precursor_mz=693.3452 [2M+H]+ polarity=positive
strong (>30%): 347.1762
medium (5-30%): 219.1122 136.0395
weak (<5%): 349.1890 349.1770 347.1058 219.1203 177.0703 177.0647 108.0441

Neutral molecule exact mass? 346.1681. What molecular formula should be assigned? C22H22N2O2. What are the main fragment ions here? 347.1762 C22H23N2O2+; 219.1122 C12H15N2O2+; 136.0395 C7H6NO2+. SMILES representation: Cn1ccc(C(=O)N2CCC(c3cccc4ccccc34)CC2)cc1=O. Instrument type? Bruker timsTOF Pro 2. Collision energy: 60 eV. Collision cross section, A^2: 262.0.
